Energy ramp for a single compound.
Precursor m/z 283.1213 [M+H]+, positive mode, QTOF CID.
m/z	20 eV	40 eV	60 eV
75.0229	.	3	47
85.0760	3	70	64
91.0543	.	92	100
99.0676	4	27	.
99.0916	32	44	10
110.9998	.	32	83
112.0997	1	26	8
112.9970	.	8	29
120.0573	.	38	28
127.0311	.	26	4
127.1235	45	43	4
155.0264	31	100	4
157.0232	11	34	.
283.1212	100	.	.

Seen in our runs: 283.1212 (C14H20ClN2O2+) tops the low-energy scan, 91.0543 (C7H7+) tops the high-energy scan.
1. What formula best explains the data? C14H19ClN2O2
2. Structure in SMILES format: CC1CN(C(=O)C(C)Oc2ccccc2Cl)CCN1
